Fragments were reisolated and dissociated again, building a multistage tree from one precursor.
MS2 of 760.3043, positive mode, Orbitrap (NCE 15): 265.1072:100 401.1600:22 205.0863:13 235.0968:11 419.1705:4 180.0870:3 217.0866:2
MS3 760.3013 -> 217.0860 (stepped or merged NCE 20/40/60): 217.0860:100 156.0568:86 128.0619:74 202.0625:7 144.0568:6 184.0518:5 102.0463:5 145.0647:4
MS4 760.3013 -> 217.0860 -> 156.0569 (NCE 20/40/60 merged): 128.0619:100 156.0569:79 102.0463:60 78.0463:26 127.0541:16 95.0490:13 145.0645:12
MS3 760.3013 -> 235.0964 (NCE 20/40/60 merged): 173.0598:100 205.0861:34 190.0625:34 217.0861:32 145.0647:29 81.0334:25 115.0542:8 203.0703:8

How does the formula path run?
C34H50NO18+ -(C21H37NO15)-> C13H13O3+ -(C2H5O2)-> C11H8O+
C34H50NO18+ -(C21H35NO14)-> C13H15O4+
adduct: [M+NH4]+
formula: C34H46O18
class: Lignan glycosides
smiles: COc1cc(C2OCC3C(c4cc(OC)c(OC5OC(CO)C(O)C(O)C5O)c(OC)c4)OCC23)cc(OC)c1OC1OC(CO)C(O)C(O)C1O
name: Liriodendrin
reported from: Eleutherococcus senticosus, Viscum album, Kalopanax septemlobus and 28 more
